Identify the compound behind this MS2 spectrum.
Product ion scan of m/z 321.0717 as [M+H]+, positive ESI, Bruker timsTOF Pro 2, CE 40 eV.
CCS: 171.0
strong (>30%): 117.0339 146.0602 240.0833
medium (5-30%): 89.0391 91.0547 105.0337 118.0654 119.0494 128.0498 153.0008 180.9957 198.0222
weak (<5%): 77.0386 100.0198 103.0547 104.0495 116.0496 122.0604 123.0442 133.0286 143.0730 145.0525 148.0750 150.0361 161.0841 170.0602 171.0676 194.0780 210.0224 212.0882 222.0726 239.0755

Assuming [M+H]+, subtracting the adduct gives 321.0717 - 1.0073 = 320.0644 Da for the neutral.
Only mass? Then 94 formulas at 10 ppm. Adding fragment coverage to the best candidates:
C12H14F2N2O4S +0.6 ppm, 100%
C15H11ClF2N4 +1.2 ppm, 100%
C11H12F3N4O2P -1.8 ppm, 100%
C12H12ClF3N4O -2.3 ppm, 100%
C15H13FN2O3S +4.2 ppm, 100%
Product-ion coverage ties C12H14F2N2O4S with C15H11ClF2N4; formula assigned as C12H14F2N2O4S (+0.6 ppm, RDBE 6).
Fragments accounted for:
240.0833 C12H12F2NO2+, loss of H3NO2S
198.0222 C8H8NO3S+, loss of C4H7F2NO
146.0602 C9H8NO+, loss of C3H7F2NO3S
117.0339 C8H5O+, loss of C4H10F2N2O3S
91.0547 C7H7+, loss of C5H8F2N2O4S
Candidate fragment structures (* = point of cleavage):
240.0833 *c1cccc(C(=O)N2CC(O)(C(F)F)C2)c1C
198.0222 *C(=O)c1cccc(S(N)(=O)=O)c1C
117.0339 *C(=O)c1cccc(*)c1C
91.0547 *c1cccc(*)c1C
Identified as Cc1c(C(=O)N2CC(O)(C(F)F)C2)cccc1S(N)(=O)=O (molecular formula C12H14F2N2O4S).
